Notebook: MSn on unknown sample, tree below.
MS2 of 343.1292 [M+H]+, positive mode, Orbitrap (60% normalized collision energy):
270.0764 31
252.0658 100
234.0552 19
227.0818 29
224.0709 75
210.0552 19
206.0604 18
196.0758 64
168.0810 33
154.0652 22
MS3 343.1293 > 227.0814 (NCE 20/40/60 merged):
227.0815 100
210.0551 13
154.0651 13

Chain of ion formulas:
C18H19N2O5+ -(C5H8O3)-> C13H11N2O2+
FORMULA: C18H18N2O5
CLASS: Organoheterocyclic compounds > Indoles and derivatives
SMILES: O(CC)C(=O)C1=C(N)OC(C)=C(C(C)=O)C12C(=O)Nc1ccccc12
